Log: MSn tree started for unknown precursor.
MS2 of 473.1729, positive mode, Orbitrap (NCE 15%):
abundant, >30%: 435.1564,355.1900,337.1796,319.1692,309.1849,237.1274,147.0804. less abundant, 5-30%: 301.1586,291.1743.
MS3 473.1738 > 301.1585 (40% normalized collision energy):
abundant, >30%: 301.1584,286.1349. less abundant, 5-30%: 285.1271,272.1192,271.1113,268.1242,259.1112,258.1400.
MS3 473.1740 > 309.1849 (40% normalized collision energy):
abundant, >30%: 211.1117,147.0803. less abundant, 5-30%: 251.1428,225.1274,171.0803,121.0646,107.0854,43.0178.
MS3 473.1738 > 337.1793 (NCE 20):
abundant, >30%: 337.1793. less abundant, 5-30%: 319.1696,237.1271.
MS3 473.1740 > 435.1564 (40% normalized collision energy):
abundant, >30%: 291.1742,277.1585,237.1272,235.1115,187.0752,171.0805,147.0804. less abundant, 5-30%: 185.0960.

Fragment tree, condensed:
C22H31FO8P+ -(CH6FO6P)-> C21H25O2+
C22H31FO8P+ -(FH6O5P)-> C22H25O3+
C22H31FO8P+ -(FH3O)-> C22H28O7P+
ADDUCT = [M+H]+
FORMULA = C22H30FO8P
CLASS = Pregnane steroids
SMILES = CC1CC2C3CCC4=CC(=O)C=CC4(C)C3(F)C(O)CC2(C)C1(O)C(=O)COP(=O)(O)O
